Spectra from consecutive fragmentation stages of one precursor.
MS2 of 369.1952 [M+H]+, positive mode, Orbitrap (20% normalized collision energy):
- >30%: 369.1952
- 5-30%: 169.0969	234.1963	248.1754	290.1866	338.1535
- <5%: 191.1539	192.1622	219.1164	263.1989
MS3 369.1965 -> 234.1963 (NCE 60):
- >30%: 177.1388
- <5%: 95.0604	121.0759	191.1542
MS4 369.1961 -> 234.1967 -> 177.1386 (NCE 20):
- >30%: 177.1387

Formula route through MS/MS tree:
C17H29N4O3S+ -(C3H5NO3S)-> C14H24N3+ -(C3H7N)-> C11H17N2+
Formula: C17H28N4O3S
Smiles: CN=S1(=O)CCC2(CC1)CN(C(=O)c1nc[nH]c1C(C)(C)C)CCO2
